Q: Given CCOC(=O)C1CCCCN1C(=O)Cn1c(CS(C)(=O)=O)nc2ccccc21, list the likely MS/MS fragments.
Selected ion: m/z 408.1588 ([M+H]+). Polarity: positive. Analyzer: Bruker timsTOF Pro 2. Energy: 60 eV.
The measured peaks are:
strong (>30%): 131.061 [C8H7N2+] 145.077 [C9H9N2+] 146.085 [C9H10N2+]
medium (5-30%): 82.066 [C5H8N+] 96.081 [C6H10N+] 104.050 [C7H6N+] 133.077 [C8H9N2+] 140.072 [C7H10NO2+] 142.123 [C8H16NO+] 156.103 [C8H14NO2+] 173.072 [C10H9N2O+] 256.145 [C15H18N3O+]
weak (<5%): 98.097 [C6H12N+] 105.057 [C7H7N+] 128.072 [C6H10NO2+] 170.118 [C9H16NO2+]
CCS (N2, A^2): 195.1
